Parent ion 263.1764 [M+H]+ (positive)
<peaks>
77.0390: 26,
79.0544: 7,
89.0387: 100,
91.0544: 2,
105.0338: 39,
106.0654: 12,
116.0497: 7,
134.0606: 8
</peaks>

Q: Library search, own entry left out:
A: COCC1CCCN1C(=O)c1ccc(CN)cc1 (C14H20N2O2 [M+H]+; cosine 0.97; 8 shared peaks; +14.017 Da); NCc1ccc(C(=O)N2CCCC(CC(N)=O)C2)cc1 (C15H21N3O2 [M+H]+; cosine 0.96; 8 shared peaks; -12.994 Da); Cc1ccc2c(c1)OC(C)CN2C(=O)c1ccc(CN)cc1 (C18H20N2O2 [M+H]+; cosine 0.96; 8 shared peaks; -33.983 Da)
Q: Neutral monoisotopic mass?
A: 262.1681
Q: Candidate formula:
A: C15H22N2O2
Q: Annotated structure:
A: CCOC1CCCN(C(=O)c2ccc(CN)cc2)C1
Q: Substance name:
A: 1-[4-(3-ethoxypiperidine-1-carbonyl)phenyl]methanamine
Q: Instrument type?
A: Bruker timsTOF Pro 2
Q: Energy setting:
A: 60 eV
Q: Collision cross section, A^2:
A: 161.9
